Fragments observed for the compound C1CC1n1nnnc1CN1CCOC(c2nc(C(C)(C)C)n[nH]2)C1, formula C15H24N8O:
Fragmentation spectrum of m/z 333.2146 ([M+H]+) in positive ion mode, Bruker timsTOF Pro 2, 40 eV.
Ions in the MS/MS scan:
84.0447 10 C4H6NO+
96.0564 5 C4H6N3+
98.0608 6 C5H8NO+
103.0552 7
104.0630 4
105.0711 3
120.0815 3
130.0660 5
135.0926 20 C8H11N2+
137.0959 2
140.1194 4 C7H14N3+
152.1192 100 C8H14N3+
158.0611 77
178.1344 16 C10H16N3+
193.1451 5 C10H17N4+
195.1256 3 C9H15N4O+
195.1612 31 C10H19N4+
205.1455 4 C11H17N4+
223.1561 50 C11H19N4O+
